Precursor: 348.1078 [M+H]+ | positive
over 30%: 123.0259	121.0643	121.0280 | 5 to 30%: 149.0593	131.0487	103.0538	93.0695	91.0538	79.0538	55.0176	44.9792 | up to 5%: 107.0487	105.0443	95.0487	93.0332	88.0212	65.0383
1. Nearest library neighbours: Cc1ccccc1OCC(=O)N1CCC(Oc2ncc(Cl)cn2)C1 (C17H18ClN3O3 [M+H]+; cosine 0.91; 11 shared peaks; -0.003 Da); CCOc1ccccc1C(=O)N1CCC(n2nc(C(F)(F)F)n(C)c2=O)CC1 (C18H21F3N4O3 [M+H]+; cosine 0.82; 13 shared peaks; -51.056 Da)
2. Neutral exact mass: 347.1014
3. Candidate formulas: C17H17NO7 (+0.1 ppm), C18H21NO2S2 (-2.4 ppm), C10H14F5N5O3 (-3.3 ppm); 42 CHNOPSFCl formulas within 5 ppm
4. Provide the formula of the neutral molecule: C18H21NO2S2
5. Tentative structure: CCOc1ccccc1C(=O)N1CCSC(c2cccs2)CC1
6. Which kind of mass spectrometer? Orbitrap ID-X
7. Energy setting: 60% (normalized)
